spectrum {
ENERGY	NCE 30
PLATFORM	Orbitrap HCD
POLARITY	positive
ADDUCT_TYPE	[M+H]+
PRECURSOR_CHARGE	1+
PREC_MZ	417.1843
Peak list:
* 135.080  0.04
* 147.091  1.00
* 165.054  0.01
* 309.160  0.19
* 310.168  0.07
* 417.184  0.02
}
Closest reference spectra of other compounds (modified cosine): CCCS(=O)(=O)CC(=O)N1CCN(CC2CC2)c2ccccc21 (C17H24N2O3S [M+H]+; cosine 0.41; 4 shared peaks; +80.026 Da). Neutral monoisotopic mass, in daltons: 416.1770. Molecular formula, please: C22H28N2O4S. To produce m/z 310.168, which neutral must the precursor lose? C3H7O2S. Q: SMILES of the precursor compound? CCCS(=O)(=O)N1CCCc2cc(NC(=O)Cc3ccc(OCC)cc3)ccc21.
